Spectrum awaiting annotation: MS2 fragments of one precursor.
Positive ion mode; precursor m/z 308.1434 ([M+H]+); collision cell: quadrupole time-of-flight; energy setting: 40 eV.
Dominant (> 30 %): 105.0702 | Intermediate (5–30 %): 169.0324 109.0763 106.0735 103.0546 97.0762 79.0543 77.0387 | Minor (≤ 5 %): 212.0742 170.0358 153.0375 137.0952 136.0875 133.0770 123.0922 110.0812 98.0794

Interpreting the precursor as [M+H]+ gives M = 308.1434 - 1.0073, i.e. 307.1361 Da.
10 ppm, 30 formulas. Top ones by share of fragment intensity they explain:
C13H15F2N7 +1.4 ppm, 94%
C12H22FN3O3S -1.5 ppm, 93%
C15H21N3O2S +2.2 ppm, 98%
C12H19F2N3O4 +5.7 ppm, 93%
C8H18FN9OS +7.2 ppm, 99%
Candidate C15H21N3O2S preferred (+2.2 ppm, RDBE 7); candidates such as C8H18FN9OS achieve the same coverage only with more heteroatom kinds.
Peak-by-peak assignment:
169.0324 C8H9O2S+, loss of C7H13N3
136.0875 C7H10N3+, loss of C8H12O2S
109.0763 C6H9N2+, loss of C9H13NO2S
105.0702 C8H9+, loss of C7H13N3O2S
103.0546 C8H7+, loss of C7H15N3O2S
97.0762 C5H9N2+, loss of C10H13NO2S
77.0387 C6H5+, loss of C9H17N3O2S; phenyl
Formula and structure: C15H21N3O2S; Cc1cc(C)n(CCNS(=O)(=O)c2ccc(C)c(C)c2)n1
